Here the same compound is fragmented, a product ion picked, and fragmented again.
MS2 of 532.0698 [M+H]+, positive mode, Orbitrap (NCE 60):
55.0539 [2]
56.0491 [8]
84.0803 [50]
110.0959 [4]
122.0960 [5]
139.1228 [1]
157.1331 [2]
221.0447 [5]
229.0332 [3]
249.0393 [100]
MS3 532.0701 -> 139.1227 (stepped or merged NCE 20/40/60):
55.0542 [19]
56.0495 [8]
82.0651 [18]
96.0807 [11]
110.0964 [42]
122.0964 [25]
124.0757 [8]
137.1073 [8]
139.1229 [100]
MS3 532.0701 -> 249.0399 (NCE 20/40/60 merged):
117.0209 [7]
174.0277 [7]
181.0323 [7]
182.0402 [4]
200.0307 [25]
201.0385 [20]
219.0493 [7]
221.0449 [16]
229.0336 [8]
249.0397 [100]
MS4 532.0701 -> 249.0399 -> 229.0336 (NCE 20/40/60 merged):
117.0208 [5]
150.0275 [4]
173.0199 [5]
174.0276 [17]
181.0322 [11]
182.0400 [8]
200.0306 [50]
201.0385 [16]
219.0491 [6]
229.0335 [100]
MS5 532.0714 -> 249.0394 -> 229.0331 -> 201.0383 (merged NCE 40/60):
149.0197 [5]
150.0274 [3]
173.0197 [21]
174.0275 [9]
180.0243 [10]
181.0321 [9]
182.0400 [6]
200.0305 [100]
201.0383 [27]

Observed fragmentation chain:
C21H22F3IN3O2+ -(C13H7F3INO2)-> C8H15N2+
C21H22F3IN3O2+ -(C8H16IN2O)-> C13H6F3NO+ -(FH)-> C13H5F2NO+ -(CO)-> C12H5F2N+
{"formula": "C21H21F3IN3O2", "class": "Benzoic acids and derivatives", "smiles": "O=C(c1ccc(F)c(F)c1Nc1ccc(I)cc1F)N1CC(O)(C2CCCCN2)C1", "name": "Cobimetinib"}
